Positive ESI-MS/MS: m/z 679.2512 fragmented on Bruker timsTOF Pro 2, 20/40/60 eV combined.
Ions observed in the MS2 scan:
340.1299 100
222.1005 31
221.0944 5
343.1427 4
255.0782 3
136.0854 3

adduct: [2M+H]+
formula: C18H17N3O4
smiles: CNC(=O)C1CN(C(=O)c2ccc(COc3ccccc3C#N)o2)C1
